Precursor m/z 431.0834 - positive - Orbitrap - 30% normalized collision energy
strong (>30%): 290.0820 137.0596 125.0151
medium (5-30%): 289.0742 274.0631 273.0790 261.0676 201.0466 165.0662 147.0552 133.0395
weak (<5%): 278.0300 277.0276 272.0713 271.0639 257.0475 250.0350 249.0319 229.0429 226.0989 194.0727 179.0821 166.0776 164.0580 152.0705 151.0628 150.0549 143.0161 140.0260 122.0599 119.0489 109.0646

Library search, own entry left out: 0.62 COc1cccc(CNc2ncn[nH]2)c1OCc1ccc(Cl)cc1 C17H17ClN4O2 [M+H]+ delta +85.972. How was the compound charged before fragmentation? [M+H]+. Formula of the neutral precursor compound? C21H19ClN2O4S. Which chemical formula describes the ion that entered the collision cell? C21H20ClN2O4S+. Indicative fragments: 125.0151 = chlorobenzyl. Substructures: methoxy, sulfonamide, benzene ring, aryl chloride. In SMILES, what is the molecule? COc1cccc(C=NNS(=O)(=O)c2ccccc2)c1OCc1cccc(Cl)c1.
